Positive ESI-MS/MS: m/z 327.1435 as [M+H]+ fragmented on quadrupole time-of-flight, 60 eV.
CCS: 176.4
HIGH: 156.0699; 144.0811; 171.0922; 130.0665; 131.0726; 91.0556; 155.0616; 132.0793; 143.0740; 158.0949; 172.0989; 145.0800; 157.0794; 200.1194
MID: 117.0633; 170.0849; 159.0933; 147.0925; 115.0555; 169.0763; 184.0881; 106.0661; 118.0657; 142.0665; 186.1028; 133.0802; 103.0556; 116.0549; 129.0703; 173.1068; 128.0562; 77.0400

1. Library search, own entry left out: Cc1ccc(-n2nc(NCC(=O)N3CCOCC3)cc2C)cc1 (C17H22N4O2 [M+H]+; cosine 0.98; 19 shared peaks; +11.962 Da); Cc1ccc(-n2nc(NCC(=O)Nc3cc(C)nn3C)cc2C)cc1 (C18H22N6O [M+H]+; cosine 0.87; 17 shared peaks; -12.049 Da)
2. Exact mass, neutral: 326.1354
3. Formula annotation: C15H17F3N4O
4. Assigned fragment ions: 186.1028 C11H12N3+, 173.1068 C11H13N2+, 171.0922 C11H11N2+, 169.0763 C11H9N2+, 128.0562 C3H7F3N2+
5. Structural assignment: Cc1ccc(-n2nc(NCC(=O)NCC(F)(F)F)cc2C)cc1
